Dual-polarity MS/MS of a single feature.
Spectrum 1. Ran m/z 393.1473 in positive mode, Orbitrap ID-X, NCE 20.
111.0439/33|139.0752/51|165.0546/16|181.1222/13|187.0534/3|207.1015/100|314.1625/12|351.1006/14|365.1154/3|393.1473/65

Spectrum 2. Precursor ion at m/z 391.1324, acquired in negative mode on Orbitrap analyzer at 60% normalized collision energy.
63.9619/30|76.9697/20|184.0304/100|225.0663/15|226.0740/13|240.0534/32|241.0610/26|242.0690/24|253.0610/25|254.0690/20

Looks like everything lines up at 392.1400 from 393.1473 as [M+H]+, 392.1397 from 391.1324 as [M-H]- neutral.
Formula: C19H24N2O5S
Fragments: from the [M+H]+ precursor, 351.1006 C16H19N2O5S+, 207.1015 C12H15O3+, 181.1222 C11H17O2+, 165.0546 C9H9O3+, 139.0752 C8H11O2+
Smiles: CCCOc1ccc(C(=O)Nc2cccc(NS(C)(=O)=O)c2)cc1OCC
